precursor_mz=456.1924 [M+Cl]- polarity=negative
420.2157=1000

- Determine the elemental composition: C22H27N7O2
- Peak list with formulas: 420.2157 C22H26N7O2-
- Neutral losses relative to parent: ClH (hydrogen chloride) to 420.2157
- Proposed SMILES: Cc1nc2c(C(=O)NC3CCCN(c4cc(N5CCOCC5)ncn4)C3)cccc2[nH]1
- Instrument: Orbitrap ID-X
- Collision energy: NCE 15%
